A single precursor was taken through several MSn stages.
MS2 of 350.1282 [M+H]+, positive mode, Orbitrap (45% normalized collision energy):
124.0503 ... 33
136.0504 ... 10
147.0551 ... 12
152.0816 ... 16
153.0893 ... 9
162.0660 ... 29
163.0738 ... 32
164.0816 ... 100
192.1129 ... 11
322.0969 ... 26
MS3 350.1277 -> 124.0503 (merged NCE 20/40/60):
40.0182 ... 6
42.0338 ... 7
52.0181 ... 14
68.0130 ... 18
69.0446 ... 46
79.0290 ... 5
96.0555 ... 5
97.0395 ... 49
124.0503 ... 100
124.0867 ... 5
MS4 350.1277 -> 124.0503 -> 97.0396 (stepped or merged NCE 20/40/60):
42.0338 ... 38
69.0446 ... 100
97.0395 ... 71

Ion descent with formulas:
C15H20N5O3S+ -(C10H14N2O2S)-> C5H6N3O+ -(CHN)-> C4H5N2O+
Neutral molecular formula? C15H19N5O3S. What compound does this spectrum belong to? N-[1-(3-ETHOXYPYRAZIN-2-YL)PYRROLIDIN-3-YL]PYRIDINE-3-SULFONAMIDE. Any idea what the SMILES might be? CCOc1nccnc1N1CCC(NS(=O)(=O)c2cccnc2)C1.
